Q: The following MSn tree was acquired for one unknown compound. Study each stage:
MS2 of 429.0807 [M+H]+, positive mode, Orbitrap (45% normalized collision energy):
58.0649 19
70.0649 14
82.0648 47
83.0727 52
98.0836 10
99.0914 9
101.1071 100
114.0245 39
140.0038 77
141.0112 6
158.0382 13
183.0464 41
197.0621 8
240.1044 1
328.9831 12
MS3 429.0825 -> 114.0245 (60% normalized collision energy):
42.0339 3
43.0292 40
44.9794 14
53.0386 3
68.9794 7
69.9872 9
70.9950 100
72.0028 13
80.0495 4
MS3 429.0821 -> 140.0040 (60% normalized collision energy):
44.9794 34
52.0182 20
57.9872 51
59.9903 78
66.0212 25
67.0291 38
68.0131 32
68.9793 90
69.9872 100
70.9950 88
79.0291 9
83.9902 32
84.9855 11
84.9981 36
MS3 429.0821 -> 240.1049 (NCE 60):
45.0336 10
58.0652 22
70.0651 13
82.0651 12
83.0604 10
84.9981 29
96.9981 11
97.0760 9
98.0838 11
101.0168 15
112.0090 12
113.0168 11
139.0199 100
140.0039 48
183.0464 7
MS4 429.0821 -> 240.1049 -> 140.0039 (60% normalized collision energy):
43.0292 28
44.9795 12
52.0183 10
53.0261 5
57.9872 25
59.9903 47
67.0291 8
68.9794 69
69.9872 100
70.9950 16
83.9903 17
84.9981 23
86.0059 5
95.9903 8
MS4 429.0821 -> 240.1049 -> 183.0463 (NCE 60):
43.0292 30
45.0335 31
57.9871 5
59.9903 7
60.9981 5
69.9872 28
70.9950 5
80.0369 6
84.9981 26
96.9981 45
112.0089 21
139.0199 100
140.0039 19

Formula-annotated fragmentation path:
C17H22ClN4O3S2+ -(C13H16ClN2O3S)-> C4H6N2S+
Which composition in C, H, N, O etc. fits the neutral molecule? C17H21ClN4O3S2. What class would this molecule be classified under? Benzenoids > Benzene and substituted derivatives > Benzenesulfonamides. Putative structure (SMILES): Cc1c(Cl)cccc1S(=O)(=O)Nc1nc(CC(=O)N2CCN(C)CC2)cs1.
